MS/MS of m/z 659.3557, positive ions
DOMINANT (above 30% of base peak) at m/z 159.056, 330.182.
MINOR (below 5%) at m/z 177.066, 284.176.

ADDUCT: [2M+H]+
FORMULA: C18H23N3O3
FRAGMENTS: 330.182 C18H24N3O3+, 159.056 C9H7N2O+
SMILES: Cn1cnc2cc(C(=O)N3CCCC(C(C)(C)C(=O)O)C3)ccc21
INSTRUMENT: Bruker timsTOF Pro 2
COLLISION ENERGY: stepped 20/40/60 eV
CCS: 246.0
